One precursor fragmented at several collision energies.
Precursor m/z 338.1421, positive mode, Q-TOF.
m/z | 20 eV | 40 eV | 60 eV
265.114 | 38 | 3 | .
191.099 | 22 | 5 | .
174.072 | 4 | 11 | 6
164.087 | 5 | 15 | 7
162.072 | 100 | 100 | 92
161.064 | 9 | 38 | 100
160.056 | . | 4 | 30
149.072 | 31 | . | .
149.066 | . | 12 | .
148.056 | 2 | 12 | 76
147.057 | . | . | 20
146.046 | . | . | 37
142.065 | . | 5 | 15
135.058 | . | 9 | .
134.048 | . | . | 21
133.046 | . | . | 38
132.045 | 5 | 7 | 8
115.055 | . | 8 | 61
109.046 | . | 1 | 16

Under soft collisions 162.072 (C10H9FN+) leads; under hard collisions 161.064 (C10H8FN+) leads.
Question: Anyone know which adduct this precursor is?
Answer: [M+H]+
Question: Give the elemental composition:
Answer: C18H16FN5O
Question: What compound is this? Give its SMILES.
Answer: O=C(Cn1nnc2ccccc21)NCCc1c[nH]c2ccc(F)cc12
